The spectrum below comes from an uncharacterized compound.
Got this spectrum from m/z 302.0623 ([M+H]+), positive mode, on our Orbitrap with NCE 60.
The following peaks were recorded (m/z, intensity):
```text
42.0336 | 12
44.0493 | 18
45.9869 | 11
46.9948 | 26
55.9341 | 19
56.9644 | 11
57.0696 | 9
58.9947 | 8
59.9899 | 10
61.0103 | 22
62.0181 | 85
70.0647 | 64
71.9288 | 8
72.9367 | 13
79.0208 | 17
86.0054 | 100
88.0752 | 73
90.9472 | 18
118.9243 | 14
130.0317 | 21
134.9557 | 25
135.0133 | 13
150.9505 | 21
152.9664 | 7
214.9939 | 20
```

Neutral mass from [M+H]+: 302.0623 - 1.0073 = 301.0550 Da.
Mass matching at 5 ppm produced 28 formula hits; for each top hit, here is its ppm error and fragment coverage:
C11H15N3O3S2 -1.5 ppm, 87%
C8H13F2N3O5S +2.1 ppm, 82%
C11H12F5NOS -3.2 ppm, 80%
C19H11NOS -3.7 ppm, 79%
Consensus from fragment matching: C11H15N3O3S2 (-1.5 ppm error, RDBE 6).
Here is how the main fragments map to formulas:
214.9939 C7H7N2O2S2+, loss of morpholine (C4H9NO)
135.0133 C7H5NS+, loss of C4H11N2O3S
130.0317 C5H8NOS+, loss of C6H8N2O2S
88.0752 C4H10NO+, loss of C7H6N2O2S2
86.0054 C3H4NS+, loss of C8H12N2O3S
70.0647 C4H8N+, loss of C7H8N2O3S2
46.9948 CH3S+, loss of C10H13N3O3S
44.0493 C2H6N+, loss of C9H10N2O3S2
42.0336 C2H4N+, loss of C9H12N2O3S2
Annotated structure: N-(4-sulfamoylphenyl)morpholine-4-carbothioamide (C11H15N3O3S2), NS(=O)(=O)c1ccc(NC(=S)N2CCOCC2)cc1
